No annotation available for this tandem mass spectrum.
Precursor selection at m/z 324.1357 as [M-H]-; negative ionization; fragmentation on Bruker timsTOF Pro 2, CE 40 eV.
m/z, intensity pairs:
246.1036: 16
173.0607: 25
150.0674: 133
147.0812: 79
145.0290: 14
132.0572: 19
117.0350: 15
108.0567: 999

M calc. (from [M-H]-): 324.1357 + 1.0073 = 325.1430 Da
Got 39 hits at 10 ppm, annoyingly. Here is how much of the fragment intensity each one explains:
C18H19N3O3 +1.0 ppm, 100%
C11H19N9OS -1.1 ppm, 100%
C15H20FN3O4 -2.5 ppm, 100%
C16H24NO4P -4.1 ppm, 100%
C12H20N7O2P +4.2 ppm, 100%
Equal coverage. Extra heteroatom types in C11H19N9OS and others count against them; C18H19N3O3 stands (+1.0 ppm, RDBE 11).
Sub-formulas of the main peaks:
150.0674 C7H8N3O-, loss of C11H10O2
147.0812 C10H11O-, loss of C8H7N3O2
108.0567 C5H6N3-, loss of C13H12O3
Rough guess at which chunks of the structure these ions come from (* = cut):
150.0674 *Nc1ncccc1NC(C)=O
147.0812 *CC1CCOc2ccccc21
108.0567 *Nc1cccnc1N*
Thus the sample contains 2-(3,4-dihydro-2H-1-benzopyran-4-yl)-N-(3-acetamidopyridin-2-yl)acetamide (C18H19N3O3), drawn as CC(=O)Nc1cccnc1NC(=O)CC1CCOc2ccccc21.
